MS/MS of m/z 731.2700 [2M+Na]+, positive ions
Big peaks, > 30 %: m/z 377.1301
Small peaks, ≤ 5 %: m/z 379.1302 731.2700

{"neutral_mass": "354.1402", "formula": "C20H22N2O2S", "precursor_ion": "C40H44N4NaO4S2+", "rdbe": "11", "instrument": "Bruker timsTOF Pro 2", "collision_energy": "20 eV", "ccs": "268.4"}
